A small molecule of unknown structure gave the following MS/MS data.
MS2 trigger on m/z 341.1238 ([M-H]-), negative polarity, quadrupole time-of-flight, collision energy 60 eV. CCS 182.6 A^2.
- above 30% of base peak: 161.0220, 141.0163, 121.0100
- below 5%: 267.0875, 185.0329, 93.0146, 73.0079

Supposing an [M-H]- ion, M works out to 341.1238 + 1.0073 = 342.1311 Da.
At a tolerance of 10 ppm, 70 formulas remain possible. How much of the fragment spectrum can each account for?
C16H21F2N2O2P +0.6 ppm, 100%
C15H17F3N4O2 +2.1 ppm, 98%
C15H20F2N4OS -4.4 ppm, 100%
Fragments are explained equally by C15H17F3N4O2 and C16H21F2N2O2P; identified formula C15H17F3N4O2 (+2.1 ppm, RDBE 8).
Fragment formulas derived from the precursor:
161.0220 C7H4F3O-, loss of C8H12N4O
141.0163 C7H3F2O-, loss of C8H13FN4O
121.0100 C7H2FO-, loss of C8H14F2N4O
73.0079 C6H-, loss of C9H15F3N4O2
We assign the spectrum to N-[1-methyl-3-(propan-2-yl)-1H-1,2,4-triazol-5-yl]-2-[4-(trifluoromethyl)phenoxy]acetamide, formula C15H17F3N4O2, SMILES FC(F)(F)c1ccc(OCC(=O)Nc2nc(C(C)C)nn2C)cc1.
